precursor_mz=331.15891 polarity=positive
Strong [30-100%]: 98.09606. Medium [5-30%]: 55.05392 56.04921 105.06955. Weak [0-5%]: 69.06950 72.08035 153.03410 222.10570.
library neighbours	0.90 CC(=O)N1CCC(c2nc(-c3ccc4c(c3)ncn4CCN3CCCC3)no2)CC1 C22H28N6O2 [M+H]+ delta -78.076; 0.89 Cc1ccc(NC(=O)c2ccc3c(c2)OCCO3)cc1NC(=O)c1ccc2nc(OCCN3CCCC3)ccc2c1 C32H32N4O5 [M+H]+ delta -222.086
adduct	[M+H]+
candidate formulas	C9H24ClFN8S (-0.3 ppm), C17H22N4OS (+0.6 ppm), C13H27FO6S (+1.2 ppm), C13H25ClF2N2O3 (-1.6 ppm), C15H24FN2O3P (+2.4 ppm); 24 CHNOPSFCl formulas within 5 ppm
formula	C17H22N4OS
fragments	105.06955 C8H9+, 98.09606 C6H12N+, 69.06950 C5H9+, 56.04921 C3H6N+, 55.05392 C4H7+
smiles	Cc1ccccc1Cc1n[nH]c(SCCN2CCCC2)nc1=O
instrument	Orbitrap ID-X
collision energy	NCE 60
